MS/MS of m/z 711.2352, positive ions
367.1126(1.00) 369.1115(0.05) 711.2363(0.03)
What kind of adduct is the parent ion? [2M+Na]+
Neutral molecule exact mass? 344.1228
Neutral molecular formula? C15H24N2O3S2
Instrument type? Bruker timsTOF Pro 2
Collision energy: 20 eV
Collision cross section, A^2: 251.3
